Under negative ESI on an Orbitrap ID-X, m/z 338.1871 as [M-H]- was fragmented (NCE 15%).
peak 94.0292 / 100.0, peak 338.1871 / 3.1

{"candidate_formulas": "C20H25N3O2 (-0.9 ppm), C12H27ClFN7O (-1.7 ppm), C15H25F4N3O (+3.0 ppm); 13 CHNOPSFCl formulas within 5 ppm", "formula": "C20H25N3O2", "precursor_ion": "C20H24N3O2-", "fragments": "94.0292 C5H4NO-", "smiles": "Cc1cc(C)cc(NC(=O)N2CCCC(COc3ccncc3)C2)c1"}
